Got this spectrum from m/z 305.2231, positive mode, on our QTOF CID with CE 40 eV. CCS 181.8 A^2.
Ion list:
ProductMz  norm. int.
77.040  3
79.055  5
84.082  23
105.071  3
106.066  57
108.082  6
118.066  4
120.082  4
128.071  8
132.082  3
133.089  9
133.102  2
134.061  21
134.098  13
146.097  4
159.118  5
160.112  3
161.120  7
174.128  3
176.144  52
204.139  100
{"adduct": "[M+H]+", "formula": "C18H28N2O2", "smiles": "Cc1c(NC(C)C(C)C)cccc1C(=O)N1CCC(O)CC1"}
